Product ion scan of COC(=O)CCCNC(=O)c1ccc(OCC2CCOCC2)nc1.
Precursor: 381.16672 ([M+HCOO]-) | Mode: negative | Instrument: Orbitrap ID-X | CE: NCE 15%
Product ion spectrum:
44.99763 : 100
61.98773 : 47
303.13443 : 5
335.16031 : 4
